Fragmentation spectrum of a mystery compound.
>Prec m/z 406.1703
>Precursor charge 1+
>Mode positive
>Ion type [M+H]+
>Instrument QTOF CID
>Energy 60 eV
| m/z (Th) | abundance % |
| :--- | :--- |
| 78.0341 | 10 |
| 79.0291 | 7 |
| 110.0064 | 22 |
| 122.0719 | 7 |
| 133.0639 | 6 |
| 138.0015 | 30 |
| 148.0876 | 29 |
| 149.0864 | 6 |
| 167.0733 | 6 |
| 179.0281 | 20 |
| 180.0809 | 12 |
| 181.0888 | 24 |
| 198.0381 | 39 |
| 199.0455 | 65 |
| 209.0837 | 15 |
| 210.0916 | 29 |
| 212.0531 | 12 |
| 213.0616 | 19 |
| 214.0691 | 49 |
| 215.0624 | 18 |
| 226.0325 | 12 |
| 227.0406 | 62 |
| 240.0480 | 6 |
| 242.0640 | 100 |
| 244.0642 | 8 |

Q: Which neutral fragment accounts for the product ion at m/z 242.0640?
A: C8H12N4
Q: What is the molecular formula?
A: C22H23N5OS
Q: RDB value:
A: 14
Q: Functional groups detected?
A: amide; aniline nitrogen; benzene ring; pyridine; piperazine; pyrimidine
Q: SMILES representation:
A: N1(c2ncccn2)CCN(C(=O)c2cccnc2Sc2cc(C)ccc2C)CC1
